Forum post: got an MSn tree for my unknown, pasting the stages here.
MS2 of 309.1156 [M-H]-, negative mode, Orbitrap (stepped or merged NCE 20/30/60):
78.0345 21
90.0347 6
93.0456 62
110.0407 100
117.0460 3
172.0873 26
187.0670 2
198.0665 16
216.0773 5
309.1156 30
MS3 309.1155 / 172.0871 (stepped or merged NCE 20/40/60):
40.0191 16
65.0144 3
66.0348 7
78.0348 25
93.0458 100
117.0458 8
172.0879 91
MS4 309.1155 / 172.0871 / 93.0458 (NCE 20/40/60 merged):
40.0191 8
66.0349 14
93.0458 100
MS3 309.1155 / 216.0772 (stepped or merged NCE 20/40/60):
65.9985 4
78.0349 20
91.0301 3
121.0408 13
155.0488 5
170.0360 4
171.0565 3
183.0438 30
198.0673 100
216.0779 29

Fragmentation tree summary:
C17H14FN4O-, minus C7H4FNO gives C10H10N3-, minus C5H5N gives C5H5N2-
1. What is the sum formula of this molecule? C17H15FN4O
2. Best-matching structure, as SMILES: CCc1c(C(=O)Nc2cccc(F)c2)cnn1-c1ccccn1
